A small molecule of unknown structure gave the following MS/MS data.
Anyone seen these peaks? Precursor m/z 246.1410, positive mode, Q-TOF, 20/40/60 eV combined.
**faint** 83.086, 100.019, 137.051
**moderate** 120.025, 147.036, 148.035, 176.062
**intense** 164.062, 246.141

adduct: [M+H]+
formula: C14H16FN3
smiles: c1cc(F)cc2c(NC(CC)C3CC3)ncnc12
